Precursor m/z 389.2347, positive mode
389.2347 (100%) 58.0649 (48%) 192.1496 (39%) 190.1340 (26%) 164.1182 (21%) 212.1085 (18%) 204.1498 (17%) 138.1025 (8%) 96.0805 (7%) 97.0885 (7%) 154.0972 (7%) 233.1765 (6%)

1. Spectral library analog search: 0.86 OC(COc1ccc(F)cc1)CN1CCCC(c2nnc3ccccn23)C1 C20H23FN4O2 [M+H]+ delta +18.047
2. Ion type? [M+H]+
3. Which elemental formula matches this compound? C21H29FN4O2
4. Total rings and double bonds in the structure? 9
5. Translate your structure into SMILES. C1CCc2nnc(C3CCCN(CC(O)COc4ccccc4F)C3)n2CC1
6. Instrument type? Orbitrap ID-X
7. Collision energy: NCE 20/45/60 merged
